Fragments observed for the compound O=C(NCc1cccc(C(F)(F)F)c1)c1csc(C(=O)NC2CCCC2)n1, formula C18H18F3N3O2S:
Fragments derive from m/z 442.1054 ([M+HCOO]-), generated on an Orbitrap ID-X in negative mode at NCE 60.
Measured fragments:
strong (>30%): 44.9977 50.0031 [C3N-] 83.9907 285.0314 [C12H8F3N2OS-]
medium (5-30%): 65.9979
weak (<5%): 163.0115 251.0431
